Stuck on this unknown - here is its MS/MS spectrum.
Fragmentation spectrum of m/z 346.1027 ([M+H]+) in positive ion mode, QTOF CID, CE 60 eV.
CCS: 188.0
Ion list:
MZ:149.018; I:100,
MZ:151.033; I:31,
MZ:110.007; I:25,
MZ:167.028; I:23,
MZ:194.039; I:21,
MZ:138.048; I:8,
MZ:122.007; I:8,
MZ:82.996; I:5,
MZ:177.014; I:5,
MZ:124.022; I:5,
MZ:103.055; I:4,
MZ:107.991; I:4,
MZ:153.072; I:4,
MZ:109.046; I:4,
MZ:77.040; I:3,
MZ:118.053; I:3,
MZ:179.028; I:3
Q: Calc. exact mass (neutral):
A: 345.0947
Q: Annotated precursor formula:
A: C17H17FN3O2S+
Q: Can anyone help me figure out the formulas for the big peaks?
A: 153.072 C9H10FO+, 109.046 C7H6F+
Q: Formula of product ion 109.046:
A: C7H6F+
Q: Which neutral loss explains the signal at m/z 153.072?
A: C8H7N3OS
Q: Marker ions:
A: 109.046 = fluorobenzyl
Q: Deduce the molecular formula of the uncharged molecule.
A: C17H16FN3O2S
Q: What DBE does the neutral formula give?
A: 11
Q: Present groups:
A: amide, methoxy, benzene ring, pyridine, aryl fluoride
Q: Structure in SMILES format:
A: COc1cc(C(C)NC(=O)c2cnc3snc(C)c3c2)ccc1F
